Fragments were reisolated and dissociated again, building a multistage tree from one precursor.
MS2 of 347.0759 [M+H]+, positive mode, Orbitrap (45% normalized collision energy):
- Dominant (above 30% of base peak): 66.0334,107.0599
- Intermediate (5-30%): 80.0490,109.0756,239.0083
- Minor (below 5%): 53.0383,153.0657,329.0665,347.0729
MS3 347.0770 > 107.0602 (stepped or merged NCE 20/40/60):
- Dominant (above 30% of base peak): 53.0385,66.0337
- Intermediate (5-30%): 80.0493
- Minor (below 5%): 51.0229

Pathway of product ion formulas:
C16H13F2N4OS+ -(C10H6F2N2OS)-> C6H7N2+
1. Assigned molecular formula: C16H12F2N4OS
2. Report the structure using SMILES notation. Cc1ncnc(C(=O)Nc2nc(-c3ccc(F)cc3F)cs2)c1C
